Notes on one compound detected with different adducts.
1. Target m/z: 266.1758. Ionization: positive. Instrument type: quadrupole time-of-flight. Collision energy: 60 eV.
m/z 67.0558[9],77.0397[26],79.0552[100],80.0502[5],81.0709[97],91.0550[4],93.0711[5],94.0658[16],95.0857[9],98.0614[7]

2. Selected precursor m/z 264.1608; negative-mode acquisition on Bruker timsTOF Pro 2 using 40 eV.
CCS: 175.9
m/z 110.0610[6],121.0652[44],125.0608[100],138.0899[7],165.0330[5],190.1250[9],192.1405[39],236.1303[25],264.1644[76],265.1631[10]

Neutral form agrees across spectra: 265.1685 from 266.1758 as [M+H]+; 265.1681 from 264.1608 as [M-H]-.
1. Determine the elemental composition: C15H23NO3
2. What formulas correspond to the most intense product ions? from the [M+H]+ precursor, 94.0658 C6H8N+; 81.0709 C6H9+; 79.0552 C6H7+; 77.0397 C6H5+; 67.0558 C5H7+
3. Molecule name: 4-[1-(prop-2-en-1-yl)cyclobutaneamido]cyclohexane-1-carboxylic acid
4. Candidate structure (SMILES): C=CCC1(C(=O)NC2CCC(C(=O)O)CC2)CCC1
